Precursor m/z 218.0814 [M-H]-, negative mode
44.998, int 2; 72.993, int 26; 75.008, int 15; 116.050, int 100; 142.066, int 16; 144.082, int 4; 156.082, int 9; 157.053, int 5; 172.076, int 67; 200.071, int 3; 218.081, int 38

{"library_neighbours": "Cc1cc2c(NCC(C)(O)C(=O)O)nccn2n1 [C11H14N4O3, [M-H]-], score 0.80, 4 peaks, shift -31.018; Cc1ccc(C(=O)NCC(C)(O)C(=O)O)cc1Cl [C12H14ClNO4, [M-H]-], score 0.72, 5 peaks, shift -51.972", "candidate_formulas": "C6H14N5O2P (+0.8 ppm), C10H15F2NS (-3.0 ppm), C12H13NO3 (-4.0 ppm); 5 CHNOPSFCl formulas within 5 ppm", "formula": "C12H13NO3", "fragments": "172.076 C11H10NO-; 142.066 C10H8N-; 116.050 C8H6N-; 75.008 C2H3O3-; 72.993 C2HO3-", "rdbe": "7", "smiles": "CC(c1c[nH]c2ccccc12)C(O)C(=O)O", "name": "2-hydroxy-3-(1H-indol-3-yl)butanoic acid", "instrument": "Orbitrap ID-X", "collision_energy": "NCE 30"}
